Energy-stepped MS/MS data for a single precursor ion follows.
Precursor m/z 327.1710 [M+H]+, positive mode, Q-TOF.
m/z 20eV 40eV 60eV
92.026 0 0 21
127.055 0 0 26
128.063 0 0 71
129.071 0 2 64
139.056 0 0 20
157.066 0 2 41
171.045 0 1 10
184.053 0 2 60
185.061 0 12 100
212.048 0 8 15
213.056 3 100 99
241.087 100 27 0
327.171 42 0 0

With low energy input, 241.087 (C15H13O3+) is the prominent product ion; with high energy input, 185.061 (C12H9O2+) is.
FRAGMENTS: 241.087 C15H13O3+; 213.056 C13H9O3+; 185.061 C12H9O2+; 184.053 C12H8O2+; 157.066 C11H9O+; 139.056 C11H7+; 92.026 C6H4O+
FORMULA: C19H22N2O3
SMILES: CCOc1ccccc1Oc1ccccc1C(=O)N1CCC(N)C1
